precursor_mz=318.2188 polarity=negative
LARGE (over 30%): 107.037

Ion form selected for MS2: [M-H]-. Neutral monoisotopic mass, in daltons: 319.2260. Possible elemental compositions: C18H29N3O2 (+0.3 ppm), C11H29N9S (-1.8 ppm), C13H30ClN7 (+3.0 ppm), C15H30FN3O3 (-3.3 ppm), C16H34NO3P (-4.9 ppm). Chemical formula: C18H29N3O2. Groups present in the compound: tertiary amine; urea; benzene ring; piperidine. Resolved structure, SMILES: CCCCOc1ccc(NC(=O)NCC2CCN(C)CC2)cc1. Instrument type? Orbitrap ID-X. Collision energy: NCE 60.
